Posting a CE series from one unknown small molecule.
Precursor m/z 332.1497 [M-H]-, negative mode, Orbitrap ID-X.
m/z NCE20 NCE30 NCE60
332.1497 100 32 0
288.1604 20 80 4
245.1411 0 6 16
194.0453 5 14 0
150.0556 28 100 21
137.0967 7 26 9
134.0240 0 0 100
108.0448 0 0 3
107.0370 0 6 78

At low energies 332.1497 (C18H22NO5-) dominates the spectrum; 134.0240 (C7H4NO2-) does so at high energies.
Q: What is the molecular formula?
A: C18H23NO5
Q: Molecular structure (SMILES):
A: CC(=O)Oc1ccc(NC(=O)CCC2CCCCC2)c(C(=O)O)c1
Q: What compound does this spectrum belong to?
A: 5-(acetyloxy)-2-[(3-cyclohexylpropanoyl)amino]benzoic acid
